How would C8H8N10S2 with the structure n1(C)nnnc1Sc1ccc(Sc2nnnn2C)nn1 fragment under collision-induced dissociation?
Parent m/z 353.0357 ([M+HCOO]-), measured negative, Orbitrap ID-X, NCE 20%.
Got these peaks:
x=168.0336 y=13, x=115.0074 y=88,
x=44.9976 y=100, x=42.0092 y=5
